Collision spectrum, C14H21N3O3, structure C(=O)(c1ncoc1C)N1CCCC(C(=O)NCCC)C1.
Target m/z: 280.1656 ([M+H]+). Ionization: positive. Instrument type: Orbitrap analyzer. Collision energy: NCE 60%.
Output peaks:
128.0339=1.00 / 68.0128=0.18 / 110.0234=0.14 / 84.0805=0.05 / 43.0178=0.04 / 111.0914=0.03 / 82.0649=0.03 / 153.1385=0.03
